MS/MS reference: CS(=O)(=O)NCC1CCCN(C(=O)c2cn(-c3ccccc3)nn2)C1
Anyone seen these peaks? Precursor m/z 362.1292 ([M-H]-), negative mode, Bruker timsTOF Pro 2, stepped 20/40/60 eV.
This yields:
| M/Z | relative abundance | Ion |
| --- | --- | --- |
| 78.9729 | 4 | HNO2S- |
| 78.9848 | 4 | CH3O2S- |
| 93.9961 | 20 | CH4NO2S- |
| 144.0455 | 2 |  |
| 158.0509 | 2 |  |
| 170.0286 | 6 |  |
| 176.0615 | 2 |  |
| 189.0708 | 3 |  |
| 191.0862 | 100 | C7H15N2O2S- |
| 239.1168 | 4 |  |
| 256.1447 | 84 |  |
| 334.1224 | 39 |  |
Collision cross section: 205.6
